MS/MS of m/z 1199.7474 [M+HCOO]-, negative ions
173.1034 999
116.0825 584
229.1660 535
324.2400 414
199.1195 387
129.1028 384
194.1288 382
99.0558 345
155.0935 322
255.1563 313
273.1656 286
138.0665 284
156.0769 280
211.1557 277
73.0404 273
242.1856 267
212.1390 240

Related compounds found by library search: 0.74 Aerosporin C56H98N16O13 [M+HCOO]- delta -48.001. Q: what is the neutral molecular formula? C52H98N16O13. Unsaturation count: 12. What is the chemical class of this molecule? Polypeptides. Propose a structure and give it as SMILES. CCC(C)CCCC(=O)NC(CCN)C(=O)NC(C(=O)NC(CCN)C(=O)NC1CCNC(=O)C(C(C)O)NC(=O)C(CCN)NC(=O)C(CCN)NC(=O)C(CC(C)C)NC(=O)C(CC(C)C)NC(=O)C(CCN)NC1=O)C(C)O. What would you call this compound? colistin. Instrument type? Orbitrap ID-X. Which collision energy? NCE 60%.
